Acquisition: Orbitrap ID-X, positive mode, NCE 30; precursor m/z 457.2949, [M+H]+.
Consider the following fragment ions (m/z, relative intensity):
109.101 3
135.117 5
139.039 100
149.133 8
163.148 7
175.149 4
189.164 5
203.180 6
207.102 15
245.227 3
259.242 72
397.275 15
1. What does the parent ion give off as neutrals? C2H4O2 (acetic acid) to 397.275
2. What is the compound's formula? C28H40O5
3. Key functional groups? ester
4. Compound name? Chevalone C
5. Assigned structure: CC(=O)OC1CCC2(C)C(CCC3(C)C4Cc5c(oc(C)cc5=O)OC4(C)CCC32)C1(C)C
6. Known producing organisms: Aspergillus chevalieri
